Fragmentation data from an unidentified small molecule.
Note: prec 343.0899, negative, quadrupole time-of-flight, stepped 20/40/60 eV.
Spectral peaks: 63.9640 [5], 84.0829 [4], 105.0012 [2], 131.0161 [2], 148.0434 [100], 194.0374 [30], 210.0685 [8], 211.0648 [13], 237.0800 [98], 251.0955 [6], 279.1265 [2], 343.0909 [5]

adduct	[M-H]-
neutral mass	344.0961
precursor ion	C15H20ClN2O3S-
fragments	237.0800 C12H14ClN2O-; 194.0374 C10H9ClNO-; 148.0434 C5H10NO2S-
formula	C15H21ClN2O3S
rdbe	6
groups	urea, benzene ring, aryl chloride
smiles	CC1CS(=O)(=O)CCN1C(=O)NCCCc1cccc(Cl)c1
